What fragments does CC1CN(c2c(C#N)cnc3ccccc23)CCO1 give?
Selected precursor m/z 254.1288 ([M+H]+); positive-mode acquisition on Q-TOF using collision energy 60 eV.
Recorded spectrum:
mz <- c(194.0720, 170.0738, 168.0688, 167.0623, 154.0542, 141.0576, 140.0503, 129.0574, 128.0499, 127.0422, 116.0505, 115.0545, 101.0388, 89.0388)
intensity <- c(41, 22, 100, 31, 51, 24, 41, 20, 40, 38, 64, 81, 20, 23)
